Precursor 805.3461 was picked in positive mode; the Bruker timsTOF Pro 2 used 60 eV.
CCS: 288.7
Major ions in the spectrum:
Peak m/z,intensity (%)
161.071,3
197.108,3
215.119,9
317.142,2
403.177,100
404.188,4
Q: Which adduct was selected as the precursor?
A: [2M+H]+
Q: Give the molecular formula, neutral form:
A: C23H22N4O3
Q: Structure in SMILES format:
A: O=C1CCc2cc(NC(=O)C3CCOC3c3cnn(-c4ccccc4)c3)ccc2N1
Q: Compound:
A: (2S,3S)-N-(2-oxo-1,2,3,4-tetrahydroquinolin-6-yl)-2-(1-phenyl-1H-pyrazol-4-yl)oxolane-3-carboxamide
